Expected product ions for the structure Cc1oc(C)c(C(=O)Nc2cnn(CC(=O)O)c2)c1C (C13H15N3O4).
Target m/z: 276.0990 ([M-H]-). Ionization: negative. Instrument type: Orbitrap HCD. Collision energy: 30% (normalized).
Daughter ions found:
{(41.998, 502) (CNO-); (67.030, 58) (C3H3N2-); (94.041, 34) (C4H4N3-); (95.025, 30) (C4H3N2O-); (96.056, 161) (C4H6N3-); (107.012, 59) (C4HN3O-); (107.050, 36) (C7H7O-); (109.065, 999) (C7H9O-); (122.035, 32) (C5H4N3O-); (134.061, 95) (C8H8NO-); (135.045, 109) (C8H7O2-); (138.067, 34); (152.071, 184) (C8H10NO2-); (162.056, 40); (190.075, 37); (190.098, 132) (C10H12N3O-); (205.098, 201); (217.085, 645) (C11H11N3O2-); (230.093, 46) (C12H12N3O2-); (232.108, 801) (C12H14N3O2-)}
